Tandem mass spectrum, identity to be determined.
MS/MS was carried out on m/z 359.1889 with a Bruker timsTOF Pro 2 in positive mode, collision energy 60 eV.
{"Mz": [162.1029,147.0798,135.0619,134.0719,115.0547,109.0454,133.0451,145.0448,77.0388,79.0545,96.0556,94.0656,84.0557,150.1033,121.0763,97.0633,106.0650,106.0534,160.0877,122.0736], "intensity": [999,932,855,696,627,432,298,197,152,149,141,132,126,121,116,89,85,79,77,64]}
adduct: [M+H]+
formula: C19H23FN4O2
smiles: Cc1nnc(C2CC(O)C(CNC(=O)CC=Cc3ccc(F)cc3)C2)[nH]1
